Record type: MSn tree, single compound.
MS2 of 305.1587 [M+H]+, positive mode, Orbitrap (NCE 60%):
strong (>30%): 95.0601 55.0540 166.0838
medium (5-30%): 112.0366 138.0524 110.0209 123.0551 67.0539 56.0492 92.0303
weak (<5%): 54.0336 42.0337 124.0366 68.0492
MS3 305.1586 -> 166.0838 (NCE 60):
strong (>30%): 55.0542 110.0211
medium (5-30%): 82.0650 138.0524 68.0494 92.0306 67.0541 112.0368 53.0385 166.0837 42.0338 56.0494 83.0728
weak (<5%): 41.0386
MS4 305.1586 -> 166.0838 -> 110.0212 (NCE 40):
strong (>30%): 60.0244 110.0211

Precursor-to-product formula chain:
C13H20F3N4O+ -(C6H9N3O)-> C7H11F3N+ -(C4H8)-> C3H3F3N+
- Based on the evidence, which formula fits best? C13H19F3N4O
- Propose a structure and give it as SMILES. Cn1cc(CC(=O)NC2CCN(CC(F)(F)F)CC2)cn1
